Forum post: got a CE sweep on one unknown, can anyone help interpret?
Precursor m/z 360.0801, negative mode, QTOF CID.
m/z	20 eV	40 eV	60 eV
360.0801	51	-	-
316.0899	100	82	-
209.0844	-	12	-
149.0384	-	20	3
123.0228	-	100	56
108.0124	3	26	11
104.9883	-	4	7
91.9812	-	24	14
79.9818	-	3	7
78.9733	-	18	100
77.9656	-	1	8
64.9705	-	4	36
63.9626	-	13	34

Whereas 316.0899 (C13H19ClN3O2S-) is the most intense fragment under gentle conditions, 78.9733 (HNO2S-) prevails under harsh ones.
Question: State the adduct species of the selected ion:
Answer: [M-H]-
Question: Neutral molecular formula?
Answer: C14H20ClN3O4S
Question: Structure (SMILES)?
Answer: CN(C)S(=O)(=O)N1CCN(Cc2c(Cl)cccc2C(=O)O)CC1
